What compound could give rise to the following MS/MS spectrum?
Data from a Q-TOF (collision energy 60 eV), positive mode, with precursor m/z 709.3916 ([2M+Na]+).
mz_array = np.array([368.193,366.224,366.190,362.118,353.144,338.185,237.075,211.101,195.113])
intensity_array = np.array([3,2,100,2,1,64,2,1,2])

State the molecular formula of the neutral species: C18H25N5O2. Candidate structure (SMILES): CC(NC(=O)NCCC1CCCCO1)c1ccc(-n2ccnn2)cc1.
